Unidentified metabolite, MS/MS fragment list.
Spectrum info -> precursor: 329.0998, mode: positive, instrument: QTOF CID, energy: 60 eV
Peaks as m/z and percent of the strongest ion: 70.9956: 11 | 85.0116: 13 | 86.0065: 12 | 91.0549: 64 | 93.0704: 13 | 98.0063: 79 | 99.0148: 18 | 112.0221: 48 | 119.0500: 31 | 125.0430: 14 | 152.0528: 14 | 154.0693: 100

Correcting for [M+H]+, the parent compound comes out at 329.0998 - 1.0073 = 328.0925 Da.
At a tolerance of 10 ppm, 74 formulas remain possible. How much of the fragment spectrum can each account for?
C14H18ClFN4S +0.2 ppm, 100%
C14H20N2O3S2 +3.0 ppm, 100%
C12H17FN6S2 -4.5 ppm, 100%
Fragments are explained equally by C14H20N2O3S2 and C12H17FN6S2; identified formula C14H20N2O3S2 (+3.0 ppm, RDBE 6).
Peak-by-peak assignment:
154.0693 C8H12NS+, loss of C6H9NO3S
152.0528 C8H10NS+, loss of C6H11NO3S
112.0221 C5H6NS+, loss of C9H15NO3S
99.0148 C4H5NS+, loss of C10H16NO3S
98.0063 C4H4NS+, loss of C10H17NO3S
86.0065 C3H4NS+, loss of C11H17NO3S
85.0116 C4H5S+, loss of C10H16N2O3S
70.9956 C3H3S+, loss of C11H18N2O3S
Annotation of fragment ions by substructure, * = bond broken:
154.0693 *c1scnc1C1CCCC1
152.0528 *c1scnc1C1CCCC1
86.0065 *c1ncsc1*
Structure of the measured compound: 4-cyclopentyl-N-(1,1-dioxo-1lambda6-thian-4-yl)-1,3-thiazole-5-carboxamide, C14H20N2O3S2, O=C(NC1CCS(=O)(=O)CC1)c1scnc1C1CCCC1.
